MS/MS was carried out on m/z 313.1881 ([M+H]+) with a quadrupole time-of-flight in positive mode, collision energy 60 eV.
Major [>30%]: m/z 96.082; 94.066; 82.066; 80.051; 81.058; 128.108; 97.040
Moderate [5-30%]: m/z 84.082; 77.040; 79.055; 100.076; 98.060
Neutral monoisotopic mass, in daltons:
312.1798
MS2 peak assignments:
96.082 C6H10N+; 94.066 C6H8N+; 82.066 C5H8N+
Any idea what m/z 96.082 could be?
C6H10N+
What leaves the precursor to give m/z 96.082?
C8H15N3O4
So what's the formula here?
C14H24N4O4
Rings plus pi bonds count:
5
Contained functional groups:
amide, methoxy, tertiary amine, pyrrolidine
Identify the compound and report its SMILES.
COC1CC(CN(C)C(=O)COCc2nc(C)no2)N(C)C1
